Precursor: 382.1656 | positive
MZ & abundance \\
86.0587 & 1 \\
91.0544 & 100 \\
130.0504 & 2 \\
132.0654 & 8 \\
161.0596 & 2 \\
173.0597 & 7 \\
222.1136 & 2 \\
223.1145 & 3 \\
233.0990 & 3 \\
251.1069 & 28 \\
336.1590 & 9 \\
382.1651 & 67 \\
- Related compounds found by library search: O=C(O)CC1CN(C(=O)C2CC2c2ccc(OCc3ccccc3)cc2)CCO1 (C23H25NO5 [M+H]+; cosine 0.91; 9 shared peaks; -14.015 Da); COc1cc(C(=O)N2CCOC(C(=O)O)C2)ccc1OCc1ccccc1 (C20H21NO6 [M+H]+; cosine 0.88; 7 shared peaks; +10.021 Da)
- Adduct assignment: [M+H]+
- Which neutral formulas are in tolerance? C22H23NO5 (+1.8 ppm), C12H21F2N7O5 (+2.9 ppm), C9H23ClF3N9O2 (-8.4 ppm); 83 CHNOPSFCl formulas within 10 ppm
- Candidate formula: C22H23NO5
- Assigned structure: O=C(O)C1CN(C(=O)C2CC2c2ccc(OCc3ccccc3)cc2)CCO1
- Instrument: Bruker timsTOF Pro 2
- CE: 20 eV
- Collision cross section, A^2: 180.8
